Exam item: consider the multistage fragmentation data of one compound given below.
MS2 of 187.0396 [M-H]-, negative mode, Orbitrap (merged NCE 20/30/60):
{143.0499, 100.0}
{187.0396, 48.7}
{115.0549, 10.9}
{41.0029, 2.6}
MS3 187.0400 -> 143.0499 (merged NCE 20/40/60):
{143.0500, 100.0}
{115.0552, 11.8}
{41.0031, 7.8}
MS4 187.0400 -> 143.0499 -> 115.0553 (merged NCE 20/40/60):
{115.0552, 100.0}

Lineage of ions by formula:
C11H7O3- -(CO2)-> C10H7O- -(CO)-> C9H7-
Question: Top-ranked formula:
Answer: C11H8O3
Question: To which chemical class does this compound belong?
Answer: Naphthalenes / Naphthalenecarboxylic acids and derivatives
Question: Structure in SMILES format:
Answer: O=C(O)c1ccc2ccccc2c1O
Question: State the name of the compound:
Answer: 1-Hydroxy-2-naphthoic acid
